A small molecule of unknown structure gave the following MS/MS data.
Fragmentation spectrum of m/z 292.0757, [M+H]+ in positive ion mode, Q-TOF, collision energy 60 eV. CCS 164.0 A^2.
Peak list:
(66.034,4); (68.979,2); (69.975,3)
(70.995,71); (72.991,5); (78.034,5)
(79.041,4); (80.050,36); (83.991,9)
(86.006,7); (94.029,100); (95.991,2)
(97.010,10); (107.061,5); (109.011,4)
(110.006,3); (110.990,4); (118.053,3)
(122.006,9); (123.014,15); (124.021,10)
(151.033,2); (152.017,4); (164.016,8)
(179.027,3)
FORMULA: C13H13N3O3S
SMILES: c1(=O)oc(CCC)nn1Cc1csc(-c2ccoc2)n1
NAME: 3-{[2-(furan-3-yl)-1,3-thiazol-4-yl]methyl}-5-propyl-2,3-dihydro-1,3,4-oxadiazol-2-one
